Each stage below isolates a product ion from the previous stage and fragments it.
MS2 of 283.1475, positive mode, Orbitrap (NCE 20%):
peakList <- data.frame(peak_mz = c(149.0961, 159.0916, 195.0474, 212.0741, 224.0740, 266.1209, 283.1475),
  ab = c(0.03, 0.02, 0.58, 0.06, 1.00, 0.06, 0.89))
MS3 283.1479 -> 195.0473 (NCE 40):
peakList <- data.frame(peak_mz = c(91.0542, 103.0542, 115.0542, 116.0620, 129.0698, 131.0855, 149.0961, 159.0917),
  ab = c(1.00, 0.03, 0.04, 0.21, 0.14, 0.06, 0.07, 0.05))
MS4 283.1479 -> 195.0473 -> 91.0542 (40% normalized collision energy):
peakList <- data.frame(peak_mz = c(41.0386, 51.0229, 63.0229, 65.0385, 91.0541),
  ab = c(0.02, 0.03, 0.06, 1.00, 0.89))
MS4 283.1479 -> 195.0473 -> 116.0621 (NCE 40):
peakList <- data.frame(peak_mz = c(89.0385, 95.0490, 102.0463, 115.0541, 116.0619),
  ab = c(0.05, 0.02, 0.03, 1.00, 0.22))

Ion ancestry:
C14H23N2O2S+ -(C4H12N2)-> C10H11O2S+ -(C3H4O2S)-> C7H7+
C14H23N2O2S+ -(C4H12N2)-> C10H11O2S+ -(CH3O2S)-> C9H8+
ADDUCT	[M+H]+
FORMULA	C14H22N2O2S
SMILES	C1CCCc2ccc(S(=O)(=O)NCCC(C)N)cc21
